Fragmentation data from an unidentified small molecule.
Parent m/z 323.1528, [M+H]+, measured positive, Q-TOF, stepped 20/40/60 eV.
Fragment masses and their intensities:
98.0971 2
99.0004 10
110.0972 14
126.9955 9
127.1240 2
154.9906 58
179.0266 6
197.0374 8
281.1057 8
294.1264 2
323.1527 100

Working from [M+H]+: M = 323.1528 - 1.0073 = 322.1455 Da.
Candidates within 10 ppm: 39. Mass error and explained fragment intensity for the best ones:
C12H20F2N4O4 +0.8 ppm, 79%
C10H22F4N4OS +1.5 ppm, 52%
C17H23ClN2O2 +2.2 ppm, 92%
C16H23N2O3P +2.8 ppm, 92%
While C17H23ClN2O2 and C16H23N2O3P explain an equal share of the peaks, the assignment goes to C17H23ClN2O2 (+2.2 ppm, RDBE 7).
Product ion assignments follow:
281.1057 C14H18ClN2O2+, loss of propene (C3H6)
154.9906 C7H4ClO2+, loss of C10H20N2
126.9955 C6H4ClO+, loss of C11H20N2O
110.0972 C7H12N+, loss of C10H12ClNO2
99.0004 C5H4Cl+, loss of C12H20N2O2
Substructure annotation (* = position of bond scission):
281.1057 *Oc1ccc(Cl)cc1C(=O)NC1CC12CCNCC2
154.9906 *Oc1ccc(Cl)cc1C(*)=O
126.9955 *Oc1ccc(Cl)cc1*
110.0972 *C1CC12CCNCC2
Best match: CC(C)Oc1ccc(Cl)cc1C(=O)NC1CC12CCNCC2 [C17H23ClN2O2]
WARNING: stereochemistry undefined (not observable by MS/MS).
